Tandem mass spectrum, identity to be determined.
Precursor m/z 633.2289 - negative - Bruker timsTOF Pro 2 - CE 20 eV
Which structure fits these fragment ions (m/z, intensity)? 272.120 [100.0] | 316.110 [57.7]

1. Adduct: [2M-H]-
2. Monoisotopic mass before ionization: 317.1176
3. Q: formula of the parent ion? C32H31F2N6O6-
4. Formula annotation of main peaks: 316.110 C16H15FN3O3-, 272.120 C15H15FN3O-
5. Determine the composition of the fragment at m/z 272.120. C15H15FN3O-
6. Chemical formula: C16H16FN3O3
7. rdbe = 10
8. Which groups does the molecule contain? carboxylic acid, amide, benzene ring, pyrazole, aryl fluoride
9. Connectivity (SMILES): c12c(C(=O)Nc3ccc(CC(=O)O)c(F)c3)cnn1CCCC2
